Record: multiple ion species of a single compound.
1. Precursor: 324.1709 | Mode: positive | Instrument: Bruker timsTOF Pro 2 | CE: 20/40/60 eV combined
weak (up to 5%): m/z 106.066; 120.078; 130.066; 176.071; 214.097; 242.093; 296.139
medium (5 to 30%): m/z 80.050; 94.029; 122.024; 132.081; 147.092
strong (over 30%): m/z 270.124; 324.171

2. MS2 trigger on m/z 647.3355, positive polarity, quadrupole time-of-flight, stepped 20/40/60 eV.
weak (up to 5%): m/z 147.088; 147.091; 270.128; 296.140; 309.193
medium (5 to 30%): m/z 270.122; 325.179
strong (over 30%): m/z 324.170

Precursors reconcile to 323.1636 from 324.1709 as [M+H]+; 323.1641 from 647.3355 as [2M+H]+.
formula	C19H21N3O2
fragments	from the [M+H]+ precursor, 270.124 C15H16N3O2+; 147.092 C9H11N2+; 132.081 C9H10N+; 122.024 C6H4NO2+; 80.050 C5H6N+
smiles	O=C(c1ccnc(OC2CCC2)c1)N1CCCC1c1ccncc1
